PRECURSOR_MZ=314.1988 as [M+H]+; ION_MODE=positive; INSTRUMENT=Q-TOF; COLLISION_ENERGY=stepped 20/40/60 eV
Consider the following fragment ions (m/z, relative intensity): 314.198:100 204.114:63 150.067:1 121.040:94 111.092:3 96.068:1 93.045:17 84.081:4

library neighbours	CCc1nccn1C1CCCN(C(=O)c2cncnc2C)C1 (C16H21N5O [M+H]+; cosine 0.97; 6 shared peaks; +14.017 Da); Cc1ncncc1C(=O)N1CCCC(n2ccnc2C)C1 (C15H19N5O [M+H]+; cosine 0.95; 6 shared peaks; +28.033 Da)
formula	C17H23N5O
fragments	204.114 C11H14N3O+, 121.040 C6H5N2O+, 111.092 C6H11N2+, 93.045 C5H5N2+, 84.081 C5H10N+
smiles	Cc1ncncc1C(=O)N1CCCC(n2ccnc2C(C)C)C1
name	4-methyl-5-{3-[2-(propan-2-yl)-1H-imidazol-1-yl]piperidine-1-carbonyl}pyrimidine
